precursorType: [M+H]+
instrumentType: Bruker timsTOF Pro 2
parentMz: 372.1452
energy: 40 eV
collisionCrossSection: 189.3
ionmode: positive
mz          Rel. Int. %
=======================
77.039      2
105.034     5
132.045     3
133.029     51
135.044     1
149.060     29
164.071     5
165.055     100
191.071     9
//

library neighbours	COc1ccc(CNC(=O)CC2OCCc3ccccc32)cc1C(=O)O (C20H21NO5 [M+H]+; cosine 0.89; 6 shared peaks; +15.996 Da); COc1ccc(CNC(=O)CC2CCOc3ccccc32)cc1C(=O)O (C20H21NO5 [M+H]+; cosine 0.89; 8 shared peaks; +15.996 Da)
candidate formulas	C20H21NO6 (+2.8 ppm), C10H19F6N5O3 (-3.5 ppm), C10H19F2N7O6 (+3.9 ppm), C9H22F4N5O4P (+9.1 ppm); 80 CHNOPSFCl formulas within 10 ppm
formula	C20H21NO6
fragments	165.055 C9H9O3+, 149.060 C9H9O2+, 133.029 C8H5O2+
diagnostic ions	105.034 = benzoyl
smiles	COc1ccc(CNC(=O)CCc2ccc3c(c2)OCCO3)cc1C(=O)O
